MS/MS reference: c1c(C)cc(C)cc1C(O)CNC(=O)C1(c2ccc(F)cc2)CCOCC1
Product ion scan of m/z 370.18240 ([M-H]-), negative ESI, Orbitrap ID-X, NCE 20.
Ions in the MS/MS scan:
ABUNDANT [over 30%]: 370.18173
LESS ABUNDANT [5 to 30%]: 41.99805 190.08655
LOW ABUNDANCE [up to 5%]: 163.05579 177.07143
